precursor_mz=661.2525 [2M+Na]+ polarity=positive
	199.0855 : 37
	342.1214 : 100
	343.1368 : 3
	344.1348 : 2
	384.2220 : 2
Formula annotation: C19H17N3O2. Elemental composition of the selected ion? C38H34N6NaO4+. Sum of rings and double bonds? 13. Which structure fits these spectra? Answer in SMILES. NC(=O)C1c2ccccc2CCN1C(=O)c1cc2ccccc2[nH]1. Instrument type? Bruker timsTOF Pro 2. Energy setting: 60 eV. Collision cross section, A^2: 252.7.
